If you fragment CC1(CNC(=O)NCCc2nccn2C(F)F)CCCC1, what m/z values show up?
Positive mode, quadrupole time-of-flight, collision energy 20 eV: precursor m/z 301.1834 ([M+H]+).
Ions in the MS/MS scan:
STRONG (>30%): 162.084 [C6H10F2N3+]	188.064 [C7H8F2N3O+]. MEDIUM (5-30%): 114.128 [C7H16N+]	301.184 [C14H23F2N4O+].
CCS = 173.2
